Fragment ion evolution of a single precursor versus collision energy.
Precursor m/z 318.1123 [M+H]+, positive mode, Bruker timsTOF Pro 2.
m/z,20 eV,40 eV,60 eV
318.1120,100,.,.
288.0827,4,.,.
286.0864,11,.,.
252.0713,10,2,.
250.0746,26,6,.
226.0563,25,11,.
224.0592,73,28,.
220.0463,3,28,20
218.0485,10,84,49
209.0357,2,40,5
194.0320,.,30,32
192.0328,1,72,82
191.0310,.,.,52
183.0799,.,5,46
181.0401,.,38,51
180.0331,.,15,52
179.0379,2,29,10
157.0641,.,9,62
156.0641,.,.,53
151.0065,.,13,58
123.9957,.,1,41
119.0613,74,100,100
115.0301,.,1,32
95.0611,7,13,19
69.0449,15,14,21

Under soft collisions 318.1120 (C15H17ClN5O+) leads; under hard collisions 119.0613 (C7H7N2+) leads.
fragments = 286.0864 C14H13ClN5+, 250.0746 C12H13ClN3O+, 224.0592 C10H11ClN3O+, 218.0485 C11H9ClN3+, 209.0357 C9H8ClN3O+, 192.0328 C9H7ClN3+, 180.0331 C8H7ClN3+, 179.0379 C9H8ClN2+
formula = C15H16ClN5O
smiles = COC1CC(c2ncc[nH]2)N(c2ncc(Cl)c(C)c2C#N)C1
name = 5-chloro-2-[(4R)-2-(1H-imidazol-2-yl)-4-methoxypyrrolidin-1-yl]-4-methylpyridine-3-carbonitrile
